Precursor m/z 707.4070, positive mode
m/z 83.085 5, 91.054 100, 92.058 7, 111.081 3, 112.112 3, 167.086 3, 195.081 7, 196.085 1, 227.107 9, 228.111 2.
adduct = [2M+H]+
formula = C22H27NO3
groups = amide, methoxy, benzene ring
smiles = c1(OCc2ccccc2)ccc(CNC(=O)C2CCCCC2)cc1OC
instrument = Bruker timsTOF Pro 2
collision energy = 60 eV
ccs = 272.4
